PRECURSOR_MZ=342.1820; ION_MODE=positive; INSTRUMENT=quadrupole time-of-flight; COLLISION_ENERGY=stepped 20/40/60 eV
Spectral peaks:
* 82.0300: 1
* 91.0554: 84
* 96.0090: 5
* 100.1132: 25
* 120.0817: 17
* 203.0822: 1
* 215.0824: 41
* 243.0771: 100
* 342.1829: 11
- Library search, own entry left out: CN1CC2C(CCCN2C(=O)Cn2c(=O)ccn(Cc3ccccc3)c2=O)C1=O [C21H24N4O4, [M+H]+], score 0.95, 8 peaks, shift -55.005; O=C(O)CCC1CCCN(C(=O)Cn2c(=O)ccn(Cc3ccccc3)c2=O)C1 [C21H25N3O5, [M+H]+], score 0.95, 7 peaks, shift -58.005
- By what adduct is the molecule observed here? [M+H]+
- Neutral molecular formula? C19H23N3O3
- MS2 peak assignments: 243.0771 C13H11N2O3+, 215.0824 C12H11N2O2+, 120.0817 C8H10N+, 100.1132 C6H14N+, 91.0554 C7H7+
- Which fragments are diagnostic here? 91.0554 = benzyl/tropylium
- SMILES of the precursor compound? O=C(Cn1c(=O)ccn(Cc2ccccc2)c1=O)N1CCC(C)CC1
